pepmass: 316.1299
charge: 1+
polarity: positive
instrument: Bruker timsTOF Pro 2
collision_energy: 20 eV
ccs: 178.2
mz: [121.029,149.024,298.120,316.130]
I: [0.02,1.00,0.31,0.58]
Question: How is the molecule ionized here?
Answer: [M+H]+
Question: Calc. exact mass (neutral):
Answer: 315.1219
Question: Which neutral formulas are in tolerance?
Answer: C16H23ClFNS (+0.8 ppm), C13H18FN3O5 (-1.3 ppm), C16H17N3O4 (+2.3 ppm), C9H22N3O7P (+9.8 ppm); 44 CHNOPSFCl formulas within 10 ppm
Question: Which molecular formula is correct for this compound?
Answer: C16H17N3O4
Question: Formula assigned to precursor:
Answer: C16H18N3O4+
Question: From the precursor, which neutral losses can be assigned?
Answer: H2O (water) to 298.120
Question: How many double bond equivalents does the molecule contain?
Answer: 10
Question: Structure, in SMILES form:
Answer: Cc1noc(C2CCN(C(=O)c3cccc(C(=O)O)c3)CC2)n1
